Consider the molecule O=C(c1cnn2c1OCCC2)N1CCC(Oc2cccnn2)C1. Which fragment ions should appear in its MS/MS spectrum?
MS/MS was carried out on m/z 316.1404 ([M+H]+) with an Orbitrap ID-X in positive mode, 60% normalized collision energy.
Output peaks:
151.050	75
123.019	100
96.044	3
82.065	4
55.029	6
